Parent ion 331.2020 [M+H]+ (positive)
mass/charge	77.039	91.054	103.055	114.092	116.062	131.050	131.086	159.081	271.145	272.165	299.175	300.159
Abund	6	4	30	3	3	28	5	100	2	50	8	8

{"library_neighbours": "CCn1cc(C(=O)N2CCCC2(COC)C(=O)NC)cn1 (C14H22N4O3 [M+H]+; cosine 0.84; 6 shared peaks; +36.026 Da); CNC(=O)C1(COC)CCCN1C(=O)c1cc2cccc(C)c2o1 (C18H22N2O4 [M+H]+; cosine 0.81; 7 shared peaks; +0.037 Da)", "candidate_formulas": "C11H28ClFN6O2 (+0.3 ppm), C19H26N2O3 (+1.2 ppm), C15H30F3O2P (+3.5 ppm), C13H27N6O2P (+4.3 ppm), C12H23FN8O2 (+5.8 ppm); 26 CHNOPSFCl formulas within 10 ppm", "formula": "C19H26N2O3", "precursor_ion": "C19H27N2O3+", "rdbe": "8", "smiles": "CNC(=O)C1(COC)CCCN1C(=O)c1cccc(C2CCC2)c1", "instrument": "Bruker timsTOF Pro 2", "collision_energy": "20/40/60 eV combined", "ccs": "183.2"}
